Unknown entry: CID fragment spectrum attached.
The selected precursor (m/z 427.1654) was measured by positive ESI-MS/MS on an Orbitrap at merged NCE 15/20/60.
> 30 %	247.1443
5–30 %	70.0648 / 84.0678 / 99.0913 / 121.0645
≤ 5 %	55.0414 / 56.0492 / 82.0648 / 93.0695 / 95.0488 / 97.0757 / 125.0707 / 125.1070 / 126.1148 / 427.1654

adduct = [M+H]+
formula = C21H23ClN6O2
smiles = CC(Oc1ccccc1)C(=O)N1CCN(Cc2nnnn2-c2ccc(Cl)cc2)CC1
